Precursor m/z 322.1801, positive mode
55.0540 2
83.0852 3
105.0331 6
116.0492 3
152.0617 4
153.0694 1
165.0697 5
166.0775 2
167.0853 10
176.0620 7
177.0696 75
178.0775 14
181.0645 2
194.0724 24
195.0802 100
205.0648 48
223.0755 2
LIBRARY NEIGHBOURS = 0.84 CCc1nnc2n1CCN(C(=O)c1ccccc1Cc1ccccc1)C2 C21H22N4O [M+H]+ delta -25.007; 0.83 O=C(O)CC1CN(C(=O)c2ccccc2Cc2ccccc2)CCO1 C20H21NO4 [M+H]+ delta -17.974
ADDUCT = [M+H]+
CANDIDATE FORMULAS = C21H23NO2 (-0.2 ppm), C13H25ClFN5O (-1.1 ppm), C13H27N3O4S (+1.9 ppm); 14 CHNOPSFCl formulas within 5 ppm
FORMULA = C21H23NO2
PRECURSOR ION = C21H24NO2+
FRAGMENTS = 205.0648 C15H9O+; 195.0802 C14H11O+; 194.0724 C14H10O+; 178.0775 C14H10+; 177.0696 C14H9+
DIAGNOSTIC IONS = 105.0331 = benzoyl
SMILES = C1CCCC(N2C(=O)c3ccccc3C2(O)Cc2ccccc2)C1
NAME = 3-benzyl-2-cyclohexyl-3-hydroxyisoindol-1-one
INSTRUMENT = Orbitrap ID-X
COLLISION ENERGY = NCE 60%
